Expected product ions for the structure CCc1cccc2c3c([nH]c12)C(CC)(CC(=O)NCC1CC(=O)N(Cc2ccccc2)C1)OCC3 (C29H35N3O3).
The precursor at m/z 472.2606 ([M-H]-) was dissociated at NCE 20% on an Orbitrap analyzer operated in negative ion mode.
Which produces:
472.2579:100 242.1532:48 212.1431:3 238.1227:3
